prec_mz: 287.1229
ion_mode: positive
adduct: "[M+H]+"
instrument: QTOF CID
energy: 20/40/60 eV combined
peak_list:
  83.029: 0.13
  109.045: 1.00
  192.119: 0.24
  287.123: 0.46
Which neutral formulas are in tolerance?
C13H16F6 (0.0 ppm), C13H19FN2O2S (+1.7 ppm), C12H21ClF2O3 (+3.1 ppm); 30 CHNOPSFCl formulas within 10 ppm
Determine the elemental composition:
C13H19FN2O2S
What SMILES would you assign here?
C1CN(Cc2ccccc2F)CCC1NS(C)(=O)=O
